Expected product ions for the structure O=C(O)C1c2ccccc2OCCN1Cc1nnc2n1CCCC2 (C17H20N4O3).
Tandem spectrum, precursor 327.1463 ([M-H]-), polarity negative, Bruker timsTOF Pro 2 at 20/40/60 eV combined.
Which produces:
msms = [(108.0557,13),(122.0739,3),(134.0732,16),(136.0883,100)]
CCS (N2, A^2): 180.1
